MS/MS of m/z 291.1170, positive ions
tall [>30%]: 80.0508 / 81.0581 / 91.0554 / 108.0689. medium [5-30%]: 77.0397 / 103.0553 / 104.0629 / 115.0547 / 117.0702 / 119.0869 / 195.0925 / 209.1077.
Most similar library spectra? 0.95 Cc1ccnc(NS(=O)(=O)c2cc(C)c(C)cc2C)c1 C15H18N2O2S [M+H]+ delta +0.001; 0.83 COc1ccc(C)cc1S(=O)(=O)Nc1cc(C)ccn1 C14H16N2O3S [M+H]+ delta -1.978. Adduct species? [M+H]+. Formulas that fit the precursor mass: C11H21ClF2O4 (+0.3 ppm), C10H13F3N6O (-2.0 ppm), C15H18N2O2S (+2.8 ppm), C8H21ClFN4O2P (+7.8 ppm), C9H18ClF3N4O (-8.3 ppm); 38 CHNOPSFCl formulas within 10 ppm. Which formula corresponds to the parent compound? C15H18N2O2S. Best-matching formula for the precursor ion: C15H19N2O2S+. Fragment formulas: 108.0689 C6H8N2+; 103.0553 C8H7+; 80.0508 C5H6N+. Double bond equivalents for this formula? 8. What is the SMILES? Cc1ccnc(NS(=O)(=O)c2ccc(C)c(C)c2C)c1. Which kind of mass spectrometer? Bruker timsTOF Pro 2. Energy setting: 60 eV. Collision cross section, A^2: 168.3.
